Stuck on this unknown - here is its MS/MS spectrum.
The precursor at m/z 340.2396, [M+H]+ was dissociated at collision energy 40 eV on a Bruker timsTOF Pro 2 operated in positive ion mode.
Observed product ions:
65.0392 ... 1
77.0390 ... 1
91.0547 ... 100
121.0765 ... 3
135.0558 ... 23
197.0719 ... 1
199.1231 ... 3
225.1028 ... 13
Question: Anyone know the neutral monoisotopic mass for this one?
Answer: 339.2311
Question: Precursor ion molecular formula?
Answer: C21H30N3O+
Question: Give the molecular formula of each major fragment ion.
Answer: 225.1028 C14H13N2O+, 135.0558 C7H7N2O+, 91.0547 C7H7+
Question: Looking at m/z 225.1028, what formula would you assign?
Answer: C14H13N2O+
Question: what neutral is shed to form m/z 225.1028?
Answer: C7H17N
Question: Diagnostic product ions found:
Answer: 91.0547 = benzyl/tropylium
Question: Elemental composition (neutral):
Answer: C21H29N3O
Question: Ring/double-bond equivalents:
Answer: 9
Question: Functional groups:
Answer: amide; benzene ring; pyrazole
Question: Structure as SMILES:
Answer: CC(C)N(Cc1ccccc1)C(=O)c1cc(C2CC2)n(C(C)(C)C)n1
